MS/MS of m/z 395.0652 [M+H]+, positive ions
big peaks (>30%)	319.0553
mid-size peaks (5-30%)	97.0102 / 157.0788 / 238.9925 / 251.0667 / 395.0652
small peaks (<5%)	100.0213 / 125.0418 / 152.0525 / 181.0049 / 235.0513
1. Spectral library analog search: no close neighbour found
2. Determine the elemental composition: C18H19ClN2O2S2
3. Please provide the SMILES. CC1(C)CC2(CC(c3cccs3)c3cc(Cl)c(O)cc3O2)NC(=S)N1
4. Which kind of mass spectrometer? Orbitrap ID-X
5. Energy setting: 30% (normalized)
